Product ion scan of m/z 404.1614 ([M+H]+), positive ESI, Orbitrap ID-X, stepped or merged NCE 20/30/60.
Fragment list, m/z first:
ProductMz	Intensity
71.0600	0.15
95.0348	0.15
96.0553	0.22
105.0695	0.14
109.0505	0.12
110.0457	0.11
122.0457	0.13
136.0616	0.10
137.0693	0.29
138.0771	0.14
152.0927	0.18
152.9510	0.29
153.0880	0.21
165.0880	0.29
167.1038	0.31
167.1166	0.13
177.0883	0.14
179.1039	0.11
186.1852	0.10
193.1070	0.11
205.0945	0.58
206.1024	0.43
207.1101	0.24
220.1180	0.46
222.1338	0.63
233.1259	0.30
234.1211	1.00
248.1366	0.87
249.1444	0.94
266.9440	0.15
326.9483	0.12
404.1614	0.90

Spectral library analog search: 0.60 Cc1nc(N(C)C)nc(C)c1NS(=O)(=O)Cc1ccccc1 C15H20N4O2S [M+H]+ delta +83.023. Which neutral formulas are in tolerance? C16H21N9O2S (+0.6 ppm), C14H30ClN3O6S (-0.6 ppm), C24H17N7 (-1.0 ppm), C14H31FN3O3PS2 (+3.2 ppm); 61 CHNOPSFCl formulas within 5 ppm. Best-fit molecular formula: C16H21N9O2S. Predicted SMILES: Cc1ccc(S(=O)(=O)N(c2nc(N(C)C)nc(N(C)C)n2)n2cnnc2)cc1.
